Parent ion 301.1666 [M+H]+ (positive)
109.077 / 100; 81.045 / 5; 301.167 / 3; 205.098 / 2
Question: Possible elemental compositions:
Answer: C16H20N4O2 (+2.3 ppm), C15H25ClN2O2 (-3.8 ppm), C10H22F2N4O4 (-5.3 ppm), C15H24O6 (+6.8 ppm), C10H25ClN4O4 (+9.6 ppm); 25 CHNOPSFCl formulas within 10 ppm
Question: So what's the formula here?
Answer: C16H20N4O2
Question: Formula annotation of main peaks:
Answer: 109.077 C6H9N2+; 81.045 C4H5N2+
Question: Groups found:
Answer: methoxy; benzene ring; pyrazole
Question: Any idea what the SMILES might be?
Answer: CCn1cc(CNc2nc3cc(CCOC)ccc3o2)cn1
Question: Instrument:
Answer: Bruker timsTOF Pro 2
Question: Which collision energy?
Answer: 20 eV
Question: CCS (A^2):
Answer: 175.3
